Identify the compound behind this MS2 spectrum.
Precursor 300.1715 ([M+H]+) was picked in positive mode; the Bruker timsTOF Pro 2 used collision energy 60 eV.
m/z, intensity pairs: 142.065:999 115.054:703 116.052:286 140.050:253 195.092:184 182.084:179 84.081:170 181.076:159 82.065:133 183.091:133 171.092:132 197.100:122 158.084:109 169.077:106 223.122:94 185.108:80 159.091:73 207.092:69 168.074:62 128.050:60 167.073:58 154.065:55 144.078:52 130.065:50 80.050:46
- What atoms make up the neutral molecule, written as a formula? C17H21N3O2
- Predicted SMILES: CC(=O)NC1CCCN(c2nc3ccccc3cc2CO)C1
- What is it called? N-{1-[3-(hydroxymethyl)quinolin-2-yl]piperidin-3-yl}acetamide
